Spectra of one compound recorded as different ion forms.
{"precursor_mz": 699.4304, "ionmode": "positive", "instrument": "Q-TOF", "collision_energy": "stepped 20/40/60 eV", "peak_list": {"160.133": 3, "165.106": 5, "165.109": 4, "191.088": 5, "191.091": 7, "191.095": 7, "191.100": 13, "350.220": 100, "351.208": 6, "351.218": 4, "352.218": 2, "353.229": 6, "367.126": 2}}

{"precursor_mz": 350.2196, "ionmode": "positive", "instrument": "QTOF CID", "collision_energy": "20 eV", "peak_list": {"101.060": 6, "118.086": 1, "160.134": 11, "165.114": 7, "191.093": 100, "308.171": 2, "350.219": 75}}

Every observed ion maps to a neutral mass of 349.2116 from 699.4304 as [2M+H]+, 349.2123 from 350.2196 as [M+H]+.
Question: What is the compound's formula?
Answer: C17H27N5O3
Question: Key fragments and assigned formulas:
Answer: from the [M+H]+ precursor, 191.093 C9H11N4O+; 165.114 C8H13N4+; 160.134 C8H18NO2+; 101.060 C5H9O2+
Question: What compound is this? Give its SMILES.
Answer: CC1=C(C(=O)NC(C)CCC(=O)OC(C)C)C(C)n2ncnc2N1C
